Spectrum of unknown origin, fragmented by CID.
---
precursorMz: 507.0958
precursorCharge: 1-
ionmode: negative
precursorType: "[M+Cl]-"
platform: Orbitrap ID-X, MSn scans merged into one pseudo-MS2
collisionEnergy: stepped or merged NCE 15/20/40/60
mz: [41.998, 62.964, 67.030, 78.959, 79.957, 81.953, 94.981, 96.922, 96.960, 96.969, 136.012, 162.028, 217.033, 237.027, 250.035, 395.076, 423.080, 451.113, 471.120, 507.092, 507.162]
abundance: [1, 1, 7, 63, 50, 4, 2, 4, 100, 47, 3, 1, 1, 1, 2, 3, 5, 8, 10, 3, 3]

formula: C22H16F4N6O2
groups: amide; benzene ring; trifluoromethyl; aryl fluoride
smiles: O=C(c1cc(Cc2n[nH]c(=O)c3ccccc23)ccc1F)N1CCn2nc(C(F)(F)F)nc2C1
name: Fluzoparib
